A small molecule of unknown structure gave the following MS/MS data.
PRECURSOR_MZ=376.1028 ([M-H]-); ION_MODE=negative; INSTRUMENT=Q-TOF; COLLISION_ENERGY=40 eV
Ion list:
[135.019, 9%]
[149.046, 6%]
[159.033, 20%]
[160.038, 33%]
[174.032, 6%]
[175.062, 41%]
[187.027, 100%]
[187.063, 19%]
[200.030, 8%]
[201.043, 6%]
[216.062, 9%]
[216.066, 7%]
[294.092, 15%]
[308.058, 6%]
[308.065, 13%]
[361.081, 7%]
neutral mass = 377.1100
precursor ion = C17H13F3N5O2-
fragments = 216.066 C10H9F3NO-; 187.063 C9H7N4O-; 187.027 C8H3N4O2-; 175.062 C8H7N4O-; 160.038 C7H5F3N-
formula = C17H14F3N5O2
rdbe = 12
groups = lactam, aniline nitrogen, benzene ring, pyrimidine, trifluoromethyl
smiles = Cc1noc2ncnc(NC3CCN(c4ccccc4C(F)(F)F)C3=O)c12
